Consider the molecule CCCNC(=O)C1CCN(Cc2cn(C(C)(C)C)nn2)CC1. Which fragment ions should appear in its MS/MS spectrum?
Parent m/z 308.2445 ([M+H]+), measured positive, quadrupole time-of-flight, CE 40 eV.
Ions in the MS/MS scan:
# m/z (Th)	Abundance	label
183.150	1.000	C10H19N2O+
120.081	0.430	C8H10N+
137.108	0.419	C8H13N2+
193.109	0.272	C9H13N4O+
112.076	0.178	C6H10NO+
126.092	0.164	C7H12NO+
96.081	0.118	C6H10N+
140.108	0.108	C8H14NO+
152.108	0.106	C9H14NO+
207.150	0.105
80.050	0.095	C5H6N+
154.123	0.092	C9H16NO+
94.066	0.086	C6H8N+
135.092	0.067	C8H11N2+
222.161	0.066
Collision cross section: 183.6
